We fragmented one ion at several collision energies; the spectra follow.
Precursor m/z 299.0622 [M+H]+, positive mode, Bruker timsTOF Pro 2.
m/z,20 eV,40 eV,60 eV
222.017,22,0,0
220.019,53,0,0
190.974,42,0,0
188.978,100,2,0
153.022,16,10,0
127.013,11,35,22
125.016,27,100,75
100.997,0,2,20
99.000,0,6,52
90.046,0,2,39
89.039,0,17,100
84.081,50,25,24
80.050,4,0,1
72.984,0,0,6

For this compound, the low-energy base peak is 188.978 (C7H6ClO2S+) and the high-energy base peak is 89.039 (C7H5+).
Label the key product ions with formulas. 220.019 C8H11ClNO2S+, 188.978 C7H6ClO2S+, 125.016 C7H6Cl+, 90.046 C7H6+, 89.039 C7H5+, 84.081 C5H10N+
Predicted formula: C13H15ClN2O2S
Output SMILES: Cc1ccc(Cl)c(S(=O)(=O)N(C)C2(C#N)CCC2)c1
